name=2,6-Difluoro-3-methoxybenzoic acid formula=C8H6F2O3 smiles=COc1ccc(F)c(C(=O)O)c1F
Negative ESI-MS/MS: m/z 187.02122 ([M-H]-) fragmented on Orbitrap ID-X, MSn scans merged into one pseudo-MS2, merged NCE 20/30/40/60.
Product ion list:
DOMINANT, > 30 %: [123.02523 143.03112]
INTERMEDIATE, 5–30 %: [108.00153 128.00773]
